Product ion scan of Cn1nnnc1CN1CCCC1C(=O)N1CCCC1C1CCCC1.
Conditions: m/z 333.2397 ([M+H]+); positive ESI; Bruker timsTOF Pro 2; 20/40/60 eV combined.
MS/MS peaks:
intense, >30%:
84.0817 [C5H10N+],152.1441 [C10H18N+],249.1971 [C15H25N2O+]
moderate, 5-30%:
69.0458,82.0663 [C5H8N+],166.1094 [C7H12N5+],333.2403 [C17H29N6O+]
faint, <5%:
70.0662 [C4H8N+],81.0709 [C6H9+]
Collision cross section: 179.6
